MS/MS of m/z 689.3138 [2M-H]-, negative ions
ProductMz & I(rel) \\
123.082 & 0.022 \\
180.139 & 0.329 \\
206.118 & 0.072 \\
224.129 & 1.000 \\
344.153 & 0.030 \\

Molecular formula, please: C16H27NO5S
MS2 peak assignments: 344.153 C16H26NO5S-, 224.129 C12H18NO3-, 206.118 C12H16NO2-, 180.139 C11H18NO-
Identify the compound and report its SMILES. CC(CS(C)(=O)=O)N(C(=O)CC1(CC(=O)O)CCCC1)C1CC1
Which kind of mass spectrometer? Bruker timsTOF Pro 2
Collision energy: 60 eV
Collision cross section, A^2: 268.4
